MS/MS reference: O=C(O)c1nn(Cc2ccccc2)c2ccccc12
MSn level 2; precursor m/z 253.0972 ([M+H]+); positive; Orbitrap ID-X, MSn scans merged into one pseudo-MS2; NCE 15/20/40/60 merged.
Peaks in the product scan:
51.023	2
65.038	19
91.054	100	C7H7+
178.078	3
179.073	2
180.081	3
190.065	2	C14H8N+
205.076	4	C14H9N2+
206.084	11	C14H10N2+
207.092	10	C14H11N2+
234.079	2	C15H10N2O+
235.087	83	C15H11N2O+
253.097	21	C15H13N2O2+
